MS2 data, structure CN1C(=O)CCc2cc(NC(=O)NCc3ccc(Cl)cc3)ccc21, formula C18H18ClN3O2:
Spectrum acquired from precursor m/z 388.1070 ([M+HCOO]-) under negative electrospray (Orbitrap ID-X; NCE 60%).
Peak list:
44.998; 11 / 160.063; 100 / 175.087; 91
